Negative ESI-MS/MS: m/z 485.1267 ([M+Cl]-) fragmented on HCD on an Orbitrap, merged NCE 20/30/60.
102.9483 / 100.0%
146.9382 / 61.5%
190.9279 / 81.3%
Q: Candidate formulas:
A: C23H23ClN6O2 (+0.4 ppm), C15H33Cl2FN6S2 (+0.8 ppm), C27H25F2O2P (+2.8 ppm), C22H27ClN2O6 (+3.4 ppm), C20H23FN4O7 (+4.9 ppm); 125 CHNOPSFCl formulas within 5 ppm
Q: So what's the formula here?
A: C23H23ClN6O2
